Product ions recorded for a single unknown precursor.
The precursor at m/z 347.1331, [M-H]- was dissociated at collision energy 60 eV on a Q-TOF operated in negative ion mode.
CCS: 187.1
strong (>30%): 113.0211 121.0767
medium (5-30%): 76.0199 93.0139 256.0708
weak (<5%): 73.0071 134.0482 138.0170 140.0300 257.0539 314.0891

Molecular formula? C17H18F2N4O2. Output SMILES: CNC(=O)C(NC(=O)c1ccc(N(C)C)nc1)c1ccc(F)c(F)c1.
